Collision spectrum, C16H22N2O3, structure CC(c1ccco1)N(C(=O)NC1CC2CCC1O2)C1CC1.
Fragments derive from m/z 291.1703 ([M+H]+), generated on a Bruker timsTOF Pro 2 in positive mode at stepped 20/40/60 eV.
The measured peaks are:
[77.040,2] [C6H5+]
[79.056,5] [C6H7+]
[84.082,23] [C5H10N+]
[95.050,100] [C6H7O+]
[96.082,3] [C6H10N+]
[97.066,4] [C6H9O+]
[114.092,26] [C6H12NO+]
[152.108,10] [C9H14NO+]
[197.129,12] [C10H17N2O2+]
[223.144,6] [C12H19N2O2+]
[291.172,22] [C16H23N2O3+]
Collision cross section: 166.1
